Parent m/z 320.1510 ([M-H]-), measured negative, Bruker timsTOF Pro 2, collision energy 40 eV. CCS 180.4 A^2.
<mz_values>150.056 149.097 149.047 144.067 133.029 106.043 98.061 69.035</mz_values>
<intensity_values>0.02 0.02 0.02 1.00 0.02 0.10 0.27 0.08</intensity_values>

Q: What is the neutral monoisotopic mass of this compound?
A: 321.1576
Q: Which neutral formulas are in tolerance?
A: C10H23N7O3S (-0.1 ppm), C17H23NO5 (+2.0 ppm), C15H25F2NO2S (+2.7 ppm), C12H24ClF4N3 (-3.8 ppm), C15H22F3NO3 (+9.6 ppm); 26 CHNOPSFCl formulas within 10 ppm
Q: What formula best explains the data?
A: C17H23NO5
Q: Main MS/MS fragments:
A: 144.067 C6H10NO3-; 106.043 C7H6O-; 98.061 C5H8NO-
Q: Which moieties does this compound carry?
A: carboxylic acid; amide; alcohol; benzene ring; piperidine
Q: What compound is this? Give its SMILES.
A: CC(C)Oc1ccccc1CC(=O)N1CCC(O)(C(=O)O)CC1
